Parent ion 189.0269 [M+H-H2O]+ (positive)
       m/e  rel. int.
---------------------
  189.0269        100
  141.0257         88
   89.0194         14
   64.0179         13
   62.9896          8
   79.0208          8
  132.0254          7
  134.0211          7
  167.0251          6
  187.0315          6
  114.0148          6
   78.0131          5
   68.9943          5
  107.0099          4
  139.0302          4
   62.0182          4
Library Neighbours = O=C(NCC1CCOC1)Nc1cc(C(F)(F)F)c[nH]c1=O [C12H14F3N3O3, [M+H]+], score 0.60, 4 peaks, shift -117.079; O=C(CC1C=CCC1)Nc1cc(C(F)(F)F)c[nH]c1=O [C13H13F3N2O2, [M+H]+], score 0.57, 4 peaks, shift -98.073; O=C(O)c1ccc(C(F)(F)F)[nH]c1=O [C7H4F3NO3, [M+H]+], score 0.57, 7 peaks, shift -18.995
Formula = C7H5F3N2O2
Groups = carboxylic acid, pyridine, trifluoromethyl
Smiles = Nc1nccc(C(F)(F)F)c1C(=O)O
Name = 2-AMINO-4-(TRIFLUOROMETHYL)NICOTINIC ACID
Instrument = Orbitrap ID-X
Collision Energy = NCE 20/45/60 merged
